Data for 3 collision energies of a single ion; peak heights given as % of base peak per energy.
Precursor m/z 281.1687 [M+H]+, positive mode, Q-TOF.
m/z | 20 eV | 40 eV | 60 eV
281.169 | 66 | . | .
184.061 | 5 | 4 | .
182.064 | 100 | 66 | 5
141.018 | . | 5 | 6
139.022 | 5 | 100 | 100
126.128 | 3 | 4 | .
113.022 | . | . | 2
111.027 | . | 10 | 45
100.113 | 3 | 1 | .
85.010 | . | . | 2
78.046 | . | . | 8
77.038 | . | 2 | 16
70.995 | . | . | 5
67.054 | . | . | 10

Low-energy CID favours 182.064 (C9H12NOS+), whereas high-energy CID favours 139.022 (C7H7OS+).
- What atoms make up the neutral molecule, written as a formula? C15H24N2OS
- Inferred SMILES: Cc1cc(C(=O)NCCN2CCCC(C)C2)c(C)s1
